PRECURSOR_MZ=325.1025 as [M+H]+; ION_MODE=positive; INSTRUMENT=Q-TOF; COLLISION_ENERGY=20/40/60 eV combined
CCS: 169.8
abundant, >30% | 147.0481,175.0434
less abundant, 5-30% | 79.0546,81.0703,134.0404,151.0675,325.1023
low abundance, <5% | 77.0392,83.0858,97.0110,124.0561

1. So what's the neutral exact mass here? 324.0944
2. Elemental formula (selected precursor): C15H18FN2O3S+
3. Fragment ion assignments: 151.0675 C8H8FN2+, 147.0481 C6H11O2S+, 81.0703 C6H9+
4. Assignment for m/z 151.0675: C8H8FN2+
5. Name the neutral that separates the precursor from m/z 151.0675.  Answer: C7H10O3S
6. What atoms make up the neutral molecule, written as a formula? C15H17FN2O3S
7. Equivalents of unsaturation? 8
8. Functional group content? benzene ring, aryl fluoride
9. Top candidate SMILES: Cc1ccc(F)cc1-c1noc(CC2CCCS(=O)(=O)C2)n1
10. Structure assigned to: 3-{[3-(5-fluoro-2-methylphenyl)-1,2,4-oxadiazol-5-yl]methyl}-1lambda6-thiane-1,1-dione
